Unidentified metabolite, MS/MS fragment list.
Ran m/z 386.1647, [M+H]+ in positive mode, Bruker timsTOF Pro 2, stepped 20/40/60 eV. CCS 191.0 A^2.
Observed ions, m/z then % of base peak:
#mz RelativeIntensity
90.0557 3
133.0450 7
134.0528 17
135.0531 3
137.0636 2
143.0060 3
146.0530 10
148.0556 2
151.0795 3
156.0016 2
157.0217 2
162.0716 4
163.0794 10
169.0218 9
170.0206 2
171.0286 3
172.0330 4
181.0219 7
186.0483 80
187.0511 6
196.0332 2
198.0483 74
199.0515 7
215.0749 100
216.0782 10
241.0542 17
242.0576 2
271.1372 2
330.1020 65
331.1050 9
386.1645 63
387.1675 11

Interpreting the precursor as [M+H]+ gives M = 386.1647 - 1.0073, i.e. 385.1574 Da.
Accurate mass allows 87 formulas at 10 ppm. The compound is C18H25ClFN3O3 (+1.5 ppm, 7 rings plus double bonds).
With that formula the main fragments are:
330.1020 C14H18ClFN3O3+, loss of butene (C4H8)
241.0542 C11H11ClFN2O+, loss of C7H15NO2
215.0749 C10H13ClFN2+, loss of C8H13NO3
198.0483 C10H10ClFN+, loss of C8H16N2O3
186.0483 C9H10ClFN+, loss of C9H16N2O3
146.0530 C10H7F+, loss of C8H19ClN3O3
134.0528 C9H7F+, loss of C9H19ClN3O3
Which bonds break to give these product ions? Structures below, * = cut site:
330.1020 *N1CCC(NC(=O)NCCC(=O)O)C1c1ccc(Cl)c(F)c1
241.0542 *C(=O)NC1CCN(*)C1c1ccc(Cl)c(F)c1
215.0749 *NC1CCN(*)C1c1ccc(Cl)c(F)c1
198.0483 *C1CCN(*)C1c1ccc(Cl)c(F)c1
Output: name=3-({[1-tert-butyl-2-(4-chloro-3-fluorophenyl)pyrrolidin-3-yl]carbamoyl}amino)propanoic acid; formula=C18H25ClFN3O3; smiles=CC(C)(C)N1CCC(NC(=O)NCCC(=O)O)C1c1ccc(Cl)c(F)c1
